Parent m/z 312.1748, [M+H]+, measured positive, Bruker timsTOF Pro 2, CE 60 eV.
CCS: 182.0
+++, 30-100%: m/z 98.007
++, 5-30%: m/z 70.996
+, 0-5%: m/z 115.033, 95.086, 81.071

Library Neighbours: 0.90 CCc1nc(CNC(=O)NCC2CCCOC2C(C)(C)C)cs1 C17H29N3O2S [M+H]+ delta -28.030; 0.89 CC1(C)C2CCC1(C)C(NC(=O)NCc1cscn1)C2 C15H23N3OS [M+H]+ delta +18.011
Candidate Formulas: C23H21N (+0.4 ppm), C15H25N3O2S (+2.5 ppm), C13H30NO3PS (-2.8 ppm), C17H23F2NO2 (-6.9 ppm), C12H21N7O3 (-9.8 ppm); 24 CHNOPSFCl formulas within 10 ppm
Formula: C15H25N3O2S
Fragments: 98.007 C4H4NS+
Smiles: CCC(CC)C1CC(NC(=O)NCc2cscn2)CCO1
